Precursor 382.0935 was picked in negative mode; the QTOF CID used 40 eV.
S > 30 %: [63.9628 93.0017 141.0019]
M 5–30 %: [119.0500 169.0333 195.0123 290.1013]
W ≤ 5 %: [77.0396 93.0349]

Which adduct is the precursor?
[M-H]-
What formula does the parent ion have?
C18H18F2NO4S-
What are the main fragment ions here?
195.0123 C9H7O3S-, 169.0333 C8H9O2S-, 141.0019 C6H5O2S-, 93.0017 C2H5O2S-, 63.9628 O2S-
Which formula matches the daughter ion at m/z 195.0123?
C9H7O3S-
Elemental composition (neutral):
C18H19F2NO4S
Translate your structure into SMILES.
CCS(=O)(=O)c1ccccc1C(=O)NC(C)c1cccc(OC(F)F)c1
